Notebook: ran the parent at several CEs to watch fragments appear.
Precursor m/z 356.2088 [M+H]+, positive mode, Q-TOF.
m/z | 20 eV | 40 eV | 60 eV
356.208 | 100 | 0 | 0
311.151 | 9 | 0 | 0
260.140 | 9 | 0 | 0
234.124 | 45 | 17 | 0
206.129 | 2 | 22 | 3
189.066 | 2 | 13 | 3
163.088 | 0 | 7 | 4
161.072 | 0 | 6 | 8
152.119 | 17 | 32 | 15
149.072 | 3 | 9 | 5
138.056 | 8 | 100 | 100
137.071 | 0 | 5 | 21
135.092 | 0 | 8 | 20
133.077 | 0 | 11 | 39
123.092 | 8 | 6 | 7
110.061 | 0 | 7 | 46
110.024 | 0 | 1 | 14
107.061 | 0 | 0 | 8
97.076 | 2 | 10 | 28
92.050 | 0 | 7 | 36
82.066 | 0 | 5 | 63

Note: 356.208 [C19H26N5O2+] is the top peak at low CE, replaced by 138.056 [C7H8NO2+] once the energy is high.
1. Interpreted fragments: 234.124 C12H16N3O2+; 206.129 C11H16N3O+; 189.066 C10H9N2O2+; 152.119 C8H14N3+; 138.056 C7H8NO2+; 137.071 C7H9N2O+; 135.092 C8H11N2+; 133.077 C8H9N2+
2. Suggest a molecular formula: C19H25N5O2
3. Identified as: (2S,3S)-1-ethyl-2-(1-ethyl-1H-imidazol-2-yl)-N-methyl-5-oxo-N-[(pyridin-2-yl)methyl]pyrrolidine-3-carboxamide
4. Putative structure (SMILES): CCN1C(=O)CC(C(=O)N(C)Cc2ccccn2)C1c1nccn1CC
